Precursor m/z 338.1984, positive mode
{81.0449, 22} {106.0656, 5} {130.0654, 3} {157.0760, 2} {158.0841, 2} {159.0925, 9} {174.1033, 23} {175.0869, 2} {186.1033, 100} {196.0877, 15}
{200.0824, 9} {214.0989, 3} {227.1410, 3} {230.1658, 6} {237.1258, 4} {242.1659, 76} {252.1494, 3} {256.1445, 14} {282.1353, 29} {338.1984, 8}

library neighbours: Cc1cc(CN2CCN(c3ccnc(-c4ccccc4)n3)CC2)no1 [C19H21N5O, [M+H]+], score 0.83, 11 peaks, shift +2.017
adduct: [M+H]+
candidate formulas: C19H23N5O (+2.6 ppm), C18H28ClN3O (-2.9 ppm), C15H29ClFN3O2 (-6.3 ppm), C13H28ClN5O3 (+9.1 ppm); 22 CHNOPSFCl formulas within 10 ppm
formula: C19H23N5O
fragments: 282.1353 C15H16N5O+; 242.1659 C15H20N3+; 186.1033 C11H12N3+; 174.1033 C10H12N3+; 81.0449 C4H5N2+
rdbe: 11
smiles: C(C)(C)(C)c1nn(-c2ccccc2)c(NC(=O)Cn2cccn2)c1C
instrument: Bruker timsTOF Pro 2
collision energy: 40 eV
ccs: 182.6
